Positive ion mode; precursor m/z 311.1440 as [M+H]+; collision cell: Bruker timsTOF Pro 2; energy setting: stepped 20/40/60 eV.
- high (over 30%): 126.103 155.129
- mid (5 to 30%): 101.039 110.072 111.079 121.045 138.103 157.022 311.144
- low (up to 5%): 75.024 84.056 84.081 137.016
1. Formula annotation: C15H20ClFN4
2. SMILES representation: CC(C)c1nnc(CNC(C)c2ccc(F)cc2Cl)n1C
